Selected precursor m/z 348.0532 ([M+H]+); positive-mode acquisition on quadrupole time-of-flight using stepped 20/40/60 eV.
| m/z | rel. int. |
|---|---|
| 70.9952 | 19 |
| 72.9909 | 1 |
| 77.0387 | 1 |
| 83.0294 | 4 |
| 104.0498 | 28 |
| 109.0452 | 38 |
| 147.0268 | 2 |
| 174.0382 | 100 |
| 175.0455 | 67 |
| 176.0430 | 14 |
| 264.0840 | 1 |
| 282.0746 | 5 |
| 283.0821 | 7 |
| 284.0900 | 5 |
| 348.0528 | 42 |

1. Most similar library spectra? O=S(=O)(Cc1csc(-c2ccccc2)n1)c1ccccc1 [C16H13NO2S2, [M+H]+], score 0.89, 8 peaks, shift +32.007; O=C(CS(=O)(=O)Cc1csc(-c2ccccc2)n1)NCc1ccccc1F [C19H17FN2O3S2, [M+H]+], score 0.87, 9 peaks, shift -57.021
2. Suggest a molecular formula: C17H14FNO2S2
3. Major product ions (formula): 175.0455 C10H9NS+; 109.0452 C7H6F+
4. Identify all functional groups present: sulfone; benzene ring; thiazole; aryl fluoride
5. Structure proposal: O=S(=O)(Cc1csc(-c2ccccc2)n1)Cc1ccccc1F
